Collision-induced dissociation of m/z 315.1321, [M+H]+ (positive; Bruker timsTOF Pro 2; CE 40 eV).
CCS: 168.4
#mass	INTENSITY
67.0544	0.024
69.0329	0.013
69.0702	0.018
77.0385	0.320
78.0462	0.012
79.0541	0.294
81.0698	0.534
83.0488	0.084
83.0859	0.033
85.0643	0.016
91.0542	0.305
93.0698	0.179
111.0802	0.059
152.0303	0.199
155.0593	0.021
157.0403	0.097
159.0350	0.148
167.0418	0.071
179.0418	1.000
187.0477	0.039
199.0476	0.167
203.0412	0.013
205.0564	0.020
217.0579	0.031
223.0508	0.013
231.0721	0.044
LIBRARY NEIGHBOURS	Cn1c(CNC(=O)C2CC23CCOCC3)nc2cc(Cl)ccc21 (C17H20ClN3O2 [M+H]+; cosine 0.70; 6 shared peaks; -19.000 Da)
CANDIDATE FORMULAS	C7H20Cl2N10 (-0.4 ppm), C15H17F3N2O2 (+1.9 ppm), C9H20ClFN6O3 (-6.8 ppm), C13H16F6N2 (+9.7 ppm); 47 CHNOPSFCl formulas within 10 ppm
FORMULA	C15H17F3N2O2
FRAGMENTS	179.0418 C9H5F2N2+, 91.0542 C7H7+, 81.0698 C6H9+, 79.0541 C6H7+, 77.0385 C6H5+
DIAGNOSTIC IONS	77.0385 = phenyl
GROUPS	alcohol; aniline nitrogen; nitrile; benzene ring; trifluoromethyl
SMILES	c1cc(C#N)cc(NCC2(CCO)CCOC2)c1C(F)(F)F
